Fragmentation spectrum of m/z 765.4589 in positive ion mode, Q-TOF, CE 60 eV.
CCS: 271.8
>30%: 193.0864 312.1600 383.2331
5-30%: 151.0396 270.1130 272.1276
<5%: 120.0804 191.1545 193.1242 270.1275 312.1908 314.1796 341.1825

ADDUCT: [2M+H]+
FORMULA: C23H30N2O3
GROUPS: amide, methoxy, tertiary amine, benzene ring, pyrrolidine
SMILES: COc1ccc(C(=O)Nc2cc(CN3CCCC3)ccc2C)c(OC(C)C)c1
